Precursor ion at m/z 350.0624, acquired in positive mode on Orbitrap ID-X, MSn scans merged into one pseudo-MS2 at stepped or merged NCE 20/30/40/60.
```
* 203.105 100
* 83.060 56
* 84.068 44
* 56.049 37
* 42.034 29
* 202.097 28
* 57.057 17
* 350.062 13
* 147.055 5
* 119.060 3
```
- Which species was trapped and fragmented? [M+H]+
- From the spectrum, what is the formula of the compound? C15H15N3O3S2
- Exercise: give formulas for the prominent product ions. 203.105 C11H13N3O+; 202.097 C11H12N3O+; 84.068 C4H8N2+; 83.060 C4H7N2+
- Number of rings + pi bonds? 10
- Which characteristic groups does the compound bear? sulfonamide; benzene ring; thiophene; pyrazole
- Annotation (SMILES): Cc1c(NS(=O)(=O)c2cccs2)c(=O)n(-c2ccccc2)n1C
